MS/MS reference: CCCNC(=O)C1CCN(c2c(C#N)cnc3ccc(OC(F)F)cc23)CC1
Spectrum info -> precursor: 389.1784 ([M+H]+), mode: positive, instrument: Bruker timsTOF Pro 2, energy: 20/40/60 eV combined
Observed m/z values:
MAJOR, >30%:
389.179
MODERATE, 5-30%:
112.076 / 154.123 / 248.063 / 302.110 / 330.105
MINOR, <5%:
69.070 / 198.066 / 236.064 / 262.085
CCS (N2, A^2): 192.8
